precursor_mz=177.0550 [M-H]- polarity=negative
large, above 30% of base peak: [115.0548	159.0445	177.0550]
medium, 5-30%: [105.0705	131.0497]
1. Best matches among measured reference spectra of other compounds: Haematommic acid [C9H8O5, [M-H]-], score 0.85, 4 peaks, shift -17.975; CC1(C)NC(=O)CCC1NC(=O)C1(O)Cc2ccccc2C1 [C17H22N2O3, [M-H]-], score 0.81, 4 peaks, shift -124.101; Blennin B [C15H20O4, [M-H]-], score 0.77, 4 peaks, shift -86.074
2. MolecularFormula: C10H10O3
3. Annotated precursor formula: C10H9O3-
4. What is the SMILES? O=C(O)C1(O)Cc2ccccc2C1
5. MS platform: Orbitrap ID-X
6. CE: 20% (normalized)
